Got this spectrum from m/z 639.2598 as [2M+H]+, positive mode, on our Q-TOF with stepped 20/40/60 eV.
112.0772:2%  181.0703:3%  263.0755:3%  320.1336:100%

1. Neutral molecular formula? C12H16F3N5O2
2. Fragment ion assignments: 263.0755 C9H10F3N4O2+
3. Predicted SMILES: CCN1CC(C(=O)NCC(n2cncn2)C(F)(F)F)CC1=O
